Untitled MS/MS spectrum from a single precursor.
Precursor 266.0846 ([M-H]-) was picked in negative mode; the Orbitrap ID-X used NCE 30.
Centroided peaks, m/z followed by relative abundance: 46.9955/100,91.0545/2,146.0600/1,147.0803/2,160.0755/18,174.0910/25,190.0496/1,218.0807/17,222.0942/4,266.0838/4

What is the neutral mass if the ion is [M-H]-? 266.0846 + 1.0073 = 267.0919 Da.
Candidates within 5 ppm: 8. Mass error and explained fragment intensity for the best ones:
C7H18N5O2PS 0.0 ppm, 84%
C8H18ClN5OS -0.7 ppm, 60%
C11H19F2NS2 -3.1 ppm, 70%
C13H17NO3S -3.9 ppm, 100%
On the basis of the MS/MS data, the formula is C13H17NO3S (-3.9 ppm; 6 rings and double bonds).
Taking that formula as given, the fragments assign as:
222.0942 C12H16NOS-, loss of carbon dioxide (CO2)
218.0807 C12H12NO3-, loss of methanethiol (CH4S)
174.0910 C11H12NO-, loss of C2H4O2S
160.0755 C10H10NO-, loss of C3H6O2S
46.9955 CH3S-, loss of C12H13NO3
Fragment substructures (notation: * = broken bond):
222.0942 *C(CCSC)NC(=O)c1ccc(C)cc1
218.0807 *CCC(NC(=O)c1ccc(C)cc1)C(=O)O
174.0910 *CCC(*)NC(=O)c1ccc(C)cc1
160.0755 *CC(*)NC(=O)c1ccc(C)cc1
Pretty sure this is CSCCC(NC(=O)c1ccc(C)cc1)C(=O)O - formula checks out as C13H17NO3S.
